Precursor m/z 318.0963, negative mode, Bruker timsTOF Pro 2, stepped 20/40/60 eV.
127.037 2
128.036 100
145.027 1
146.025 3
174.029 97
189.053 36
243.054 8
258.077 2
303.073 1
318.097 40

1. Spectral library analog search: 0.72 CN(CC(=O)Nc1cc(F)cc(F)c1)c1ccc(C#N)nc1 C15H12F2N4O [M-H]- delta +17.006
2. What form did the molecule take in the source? [M-H]-
3. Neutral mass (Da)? 319.1031
4. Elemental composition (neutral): C14H16F3NO4
5. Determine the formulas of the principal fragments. 189.053 C9H8F3O-, 174.029 C8H5F3O-, 128.036 C5H6NO3-
6. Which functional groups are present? amide, alcohol, methoxy, benzene ring, trifluoromethyl
7. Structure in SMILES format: COC(C(=O)NC1COCC1O)c1ccccc1C(F)(F)F
8. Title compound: rac-N-[(3R,4R)-4-hydroxyoxolan-3-yl]-2-methoxy-2-[2-(trifluoromethyl)phenyl]acetamide
